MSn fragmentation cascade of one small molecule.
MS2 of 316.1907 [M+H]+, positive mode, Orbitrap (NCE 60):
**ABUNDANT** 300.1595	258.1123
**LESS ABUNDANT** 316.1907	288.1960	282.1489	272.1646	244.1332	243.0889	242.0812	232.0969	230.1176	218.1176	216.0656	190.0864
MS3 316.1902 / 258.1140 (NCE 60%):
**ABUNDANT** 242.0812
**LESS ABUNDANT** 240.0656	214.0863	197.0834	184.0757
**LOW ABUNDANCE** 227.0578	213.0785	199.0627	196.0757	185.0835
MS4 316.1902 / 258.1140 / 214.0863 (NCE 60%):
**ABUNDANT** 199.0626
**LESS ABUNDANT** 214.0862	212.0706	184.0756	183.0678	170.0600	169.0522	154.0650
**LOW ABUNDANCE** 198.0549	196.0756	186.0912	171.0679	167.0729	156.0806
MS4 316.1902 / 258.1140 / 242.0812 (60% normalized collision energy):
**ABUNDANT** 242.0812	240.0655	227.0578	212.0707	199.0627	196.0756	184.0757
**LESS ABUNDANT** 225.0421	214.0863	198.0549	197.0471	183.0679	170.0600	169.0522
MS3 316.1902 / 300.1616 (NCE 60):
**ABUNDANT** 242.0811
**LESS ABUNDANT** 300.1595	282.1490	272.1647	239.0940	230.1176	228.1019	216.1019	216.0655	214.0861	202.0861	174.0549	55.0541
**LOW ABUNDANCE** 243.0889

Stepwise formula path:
C19H26NO3+, minus C4H10 gives C15H16NO3+, minus C2H4O gives C13H12NO2+
C19H26NO3+, minus C4H10 gives C15H16NO3+, minus CH4 gives C14H12NO3+
C19H26NO3+, minus CH4 gives C18H22NO3+
What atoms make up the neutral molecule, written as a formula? C19H25NO3. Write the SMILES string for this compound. C1(=O)C=C2c3cc(OC)c(OC)cc3CCN2CC1CC(C)C.
